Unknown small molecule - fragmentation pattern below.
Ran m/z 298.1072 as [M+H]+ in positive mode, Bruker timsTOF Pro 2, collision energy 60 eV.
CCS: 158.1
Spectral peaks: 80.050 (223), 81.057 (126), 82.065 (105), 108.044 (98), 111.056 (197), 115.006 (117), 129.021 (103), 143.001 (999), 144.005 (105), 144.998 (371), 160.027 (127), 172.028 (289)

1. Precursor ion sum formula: C12H17ClN5O2+
2. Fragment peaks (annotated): 172.028 C6H7ClN3O+; 160.027 C5H7ClN3O+; 143.001 C5H4ClN2O+; 115.006 C4H4ClN2+; 111.056 C5H7N2O+; 82.065 C5H8N+; 81.057 C5H7N+; 80.050 C5H6N+
3. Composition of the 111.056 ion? C5H7N2O+
4. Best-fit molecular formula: C12H16ClN5O2
5. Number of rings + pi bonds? 7
6. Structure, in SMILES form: COc1ncc(Cl)c(N2CCC3C(C2)NC(=O)N3C)n1
